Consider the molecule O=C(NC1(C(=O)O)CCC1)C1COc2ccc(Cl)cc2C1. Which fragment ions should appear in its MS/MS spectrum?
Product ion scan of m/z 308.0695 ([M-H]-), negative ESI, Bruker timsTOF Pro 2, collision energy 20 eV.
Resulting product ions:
- dominant, > 30 %: 114.057 [C5H8NO2-]	308.069 [C15H15ClNO4-]
- intermediate, 5–30 %: 140.036 [C6H6NO3-]	167.027 [C9H8ClO-]	195.022 [C10H8ClO2-]	264.079 [C14H15ClNO2-]
- minor, ≤ 5 %: 193.006 [C10H6ClO2-]
